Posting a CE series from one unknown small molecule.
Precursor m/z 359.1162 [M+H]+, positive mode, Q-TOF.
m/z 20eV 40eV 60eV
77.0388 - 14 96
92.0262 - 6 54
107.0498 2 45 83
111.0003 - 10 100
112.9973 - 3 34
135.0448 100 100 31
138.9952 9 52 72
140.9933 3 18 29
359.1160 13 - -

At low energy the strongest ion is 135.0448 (C8H7O2+), but at high energy 111.0003 (C6H4Cl+) outgrows it.
fragments	138.9952 C7H4ClO+; 135.0448 C8H7O2+; 111.0003 C6H4Cl+; 107.0498 C7H7O+; 77.0388 C6H5+
formula	C19H19ClN2O3
smiles	C1CN(C(=O)c2cccc(OC)c2)CCN1C(=O)c1ccccc1Cl
